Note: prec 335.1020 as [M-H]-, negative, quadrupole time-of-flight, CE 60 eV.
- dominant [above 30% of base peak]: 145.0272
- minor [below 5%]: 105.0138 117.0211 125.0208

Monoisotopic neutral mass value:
336.1086
Which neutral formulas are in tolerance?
C17H15F3N2O2 (+2.1 ppm), C9H22F2N4O3S2 (-2.6 ppm), C9H19F3N4O4S (+4.1 ppm); 81 CHNOPSFCl formulas within 10 ppm
Elemental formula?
C17H15F3N2O2
Annotate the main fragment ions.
145.0272 C7H4F3-, 125.0208 C7H3F2-
Precursor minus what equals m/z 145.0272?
C10H10N2O2
Structure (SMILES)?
CN(C)C(=O)c1ccc(NC(=O)c2ccc(C(F)(F)F)cc2)cc1
